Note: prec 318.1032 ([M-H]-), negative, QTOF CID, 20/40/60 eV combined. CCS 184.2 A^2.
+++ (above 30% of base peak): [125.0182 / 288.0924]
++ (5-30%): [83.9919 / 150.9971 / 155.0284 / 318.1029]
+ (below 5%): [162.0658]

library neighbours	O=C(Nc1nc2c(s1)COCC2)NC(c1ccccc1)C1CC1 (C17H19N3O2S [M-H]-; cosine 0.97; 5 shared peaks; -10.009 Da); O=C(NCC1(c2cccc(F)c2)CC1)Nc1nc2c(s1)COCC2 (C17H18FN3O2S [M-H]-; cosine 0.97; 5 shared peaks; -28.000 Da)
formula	C14H17N5O2S
fragments	288.0924 C13H14N5OS-; 162.0658 C8H8N3O-; 155.0284 C6H7N2OS-; 150.9971 C6H3N2OS-; 125.0182 C5H5N2S-; 83.9919 C3H2NS-
neutral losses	CH2O (formaldehyde) to 288.0924
smiles	C(=O)(Nc1nc2c(s1)COCC2)NC1CCc2[nH]ncc2C1
name	1-{4H,6H,7H-pyrano[4,3-d][1,3]thiazol-2-yl}-3-(4,5,6,7-tetrahydro-1H-indazol-5-yl)urea
